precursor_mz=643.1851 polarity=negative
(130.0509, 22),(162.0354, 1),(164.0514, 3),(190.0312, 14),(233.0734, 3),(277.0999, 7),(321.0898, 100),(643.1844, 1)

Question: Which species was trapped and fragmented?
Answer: [2M-H]-
Question: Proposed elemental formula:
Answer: C15H15FN2O5
Question: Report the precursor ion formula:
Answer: C30H29F2N4O10-
Question: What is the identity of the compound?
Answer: 4-(7-fluoro-2-oxo-1,2,3,4-tetrahydroquinoline-4-carbonyl)morpholine-2-carboxylic acid
Question: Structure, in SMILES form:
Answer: O=C1CC(C(=O)N2CCOC(C(=O)O)C2)c2ccc(F)cc2N1
Question: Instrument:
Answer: Bruker timsTOF Pro 2
Question: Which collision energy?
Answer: stepped 20/40/60 eV
Question: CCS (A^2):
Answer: 223.3
